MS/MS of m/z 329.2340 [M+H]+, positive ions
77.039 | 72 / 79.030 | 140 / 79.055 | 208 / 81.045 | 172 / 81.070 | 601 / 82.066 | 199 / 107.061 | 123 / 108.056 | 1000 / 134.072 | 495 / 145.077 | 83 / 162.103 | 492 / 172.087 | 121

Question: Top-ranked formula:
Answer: C19H28N4O
Question: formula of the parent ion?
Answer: C19H29N4O+
Question: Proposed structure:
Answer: C1C2CCC1C(C(C)NC(=O)C1CCN(c3cnccn3)CC1)C2
Question: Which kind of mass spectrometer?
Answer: Bruker timsTOF Pro 2
Question: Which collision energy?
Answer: 60 eV
Question: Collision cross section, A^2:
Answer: 184.3
